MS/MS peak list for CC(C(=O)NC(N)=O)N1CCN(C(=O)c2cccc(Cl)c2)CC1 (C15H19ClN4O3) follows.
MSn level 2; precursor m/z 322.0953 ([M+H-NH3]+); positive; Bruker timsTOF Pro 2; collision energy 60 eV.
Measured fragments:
111.000 / 100 <C6H4Cl+>, 138.995 / 30 <C7H4ClO+>, 75.023 / 13 <C6H3+>, 74.015 / 3 <C6H2+>
Ion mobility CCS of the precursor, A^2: 178.5
